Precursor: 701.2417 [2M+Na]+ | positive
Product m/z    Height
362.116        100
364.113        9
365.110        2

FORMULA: C15H21N3O4S
INSTRUMENT: Bruker timsTOF Pro 2
COLLISION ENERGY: 20 eV
CCS: 246.5
